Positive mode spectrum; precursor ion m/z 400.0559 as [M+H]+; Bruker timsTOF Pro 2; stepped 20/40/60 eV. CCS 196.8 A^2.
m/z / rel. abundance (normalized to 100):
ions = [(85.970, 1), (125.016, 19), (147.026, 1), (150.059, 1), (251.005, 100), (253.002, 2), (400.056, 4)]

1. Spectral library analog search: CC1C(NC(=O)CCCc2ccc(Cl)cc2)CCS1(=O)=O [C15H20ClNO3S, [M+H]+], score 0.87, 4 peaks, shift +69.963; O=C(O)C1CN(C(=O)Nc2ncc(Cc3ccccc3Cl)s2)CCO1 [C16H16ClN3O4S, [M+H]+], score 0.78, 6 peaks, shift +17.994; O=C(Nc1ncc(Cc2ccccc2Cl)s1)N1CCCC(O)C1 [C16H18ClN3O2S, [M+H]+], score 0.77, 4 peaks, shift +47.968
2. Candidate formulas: C9H15ClF4N5O4P (0.0 ppm), C16H18ClN3O3S2 (+2.0 ppm), C22H13N3OS2 (-3.5 ppm), C11H15F5NO7P (-5.0 ppm); 220 CHNOPSFCl formulas within 10 ppm
3. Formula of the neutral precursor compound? C16H18ClN3O3S2
4. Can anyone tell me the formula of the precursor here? C16H19ClN3O3S2+
5. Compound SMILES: CC1CN(C(=O)Nc2ncc(Cc3ccccc3Cl)s2)CCS1(=O)=O
6. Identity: N-{5-[(2-chlorophenyl)methyl]-1,3-thiazol-2-yl}-2-methyl-1,1-dioxo-1lambda6-thiomorpholine-4-carboxamide
